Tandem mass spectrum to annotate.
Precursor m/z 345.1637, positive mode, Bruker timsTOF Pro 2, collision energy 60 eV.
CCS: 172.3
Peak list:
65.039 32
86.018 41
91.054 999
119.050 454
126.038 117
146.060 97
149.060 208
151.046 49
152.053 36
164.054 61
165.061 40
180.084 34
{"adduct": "[M+H]+", "formula": "C19H24N2O2S", "smiles": "COCc1ccccc1C(=O)N1CCCC(c2nc(C)c(C)s2)C1"}
